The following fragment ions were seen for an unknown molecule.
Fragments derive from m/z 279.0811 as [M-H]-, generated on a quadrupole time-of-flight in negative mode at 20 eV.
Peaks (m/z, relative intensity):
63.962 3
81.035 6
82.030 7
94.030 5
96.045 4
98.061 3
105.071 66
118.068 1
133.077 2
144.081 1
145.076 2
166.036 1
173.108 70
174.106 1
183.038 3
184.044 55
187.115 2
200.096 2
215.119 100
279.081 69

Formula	C13H16N2O3S
Groups	sulfonamide, benzene ring
Smiles	Cc1ccc(CNS(=O)(=O)Cc2cc(C)on2)cc1
